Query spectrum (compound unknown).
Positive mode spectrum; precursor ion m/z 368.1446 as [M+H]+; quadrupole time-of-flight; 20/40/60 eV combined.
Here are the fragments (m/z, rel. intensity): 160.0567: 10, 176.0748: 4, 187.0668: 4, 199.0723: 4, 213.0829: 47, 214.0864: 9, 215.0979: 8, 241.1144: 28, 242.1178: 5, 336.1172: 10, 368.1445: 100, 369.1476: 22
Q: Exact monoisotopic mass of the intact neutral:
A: 367.1366
Q: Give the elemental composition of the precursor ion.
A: C17H23FN3O3S+
Q: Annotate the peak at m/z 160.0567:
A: C10H7FN+
Q: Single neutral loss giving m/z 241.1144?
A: C2H9NO3S
Q: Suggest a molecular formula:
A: C17H22FN3O3S
Q: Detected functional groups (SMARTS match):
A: methoxy, sulfonamide, benzene ring, pyridine, piperidine, aryl fluoride
Q: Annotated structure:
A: COCc1cc(N2CCC(NS(C)(=O)=O)CC2)c2cc(F)ccc2n1
Q: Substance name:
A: N-{1-[6-fluoro-2-(methoxymethyl)quinolin-4-yl]piperidin-4-yl}methanesulfonamide
